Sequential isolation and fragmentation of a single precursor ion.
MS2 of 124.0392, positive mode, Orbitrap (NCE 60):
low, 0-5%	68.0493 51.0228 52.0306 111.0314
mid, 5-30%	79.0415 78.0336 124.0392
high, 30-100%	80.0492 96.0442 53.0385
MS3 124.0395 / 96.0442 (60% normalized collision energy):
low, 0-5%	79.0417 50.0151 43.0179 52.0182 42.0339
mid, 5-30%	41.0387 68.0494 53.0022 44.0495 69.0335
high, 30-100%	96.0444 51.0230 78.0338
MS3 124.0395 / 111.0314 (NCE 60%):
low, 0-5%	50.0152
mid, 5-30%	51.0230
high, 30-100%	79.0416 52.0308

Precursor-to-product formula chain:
C6H6NO2+, minus CO gives C5H6NO+
C6H6NO2+, minus CH gives C5H5NO2+
{"adduct": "[M+H]+", "formula": "C6H5NO2", "np_class": "Alkaloids / Nicotinic acid alkaloids / Pyridine alkaloids", "name": "Isonicotinic acid", "smiles": "c1cc(C(=O)O)ccn1", "main_family": "Brassicaceae"}
